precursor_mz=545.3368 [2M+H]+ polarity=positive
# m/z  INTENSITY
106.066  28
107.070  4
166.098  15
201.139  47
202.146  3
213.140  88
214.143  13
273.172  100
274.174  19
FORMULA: C15H20N4O
FRAGMENTS: 273.172 C15H21N4O+, 213.140 C14H17N2+, 201.139 C13H17N2+, 166.098 C8H12N3O+, 106.066 C7H8N+
SMILES: N#CC1CCCC(Nc2ccc(CNC(N)=O)cc2)C1
INSTRUMENT: Bruker timsTOF Pro 2
COLLISION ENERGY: 40 eV
CCS: 228.0
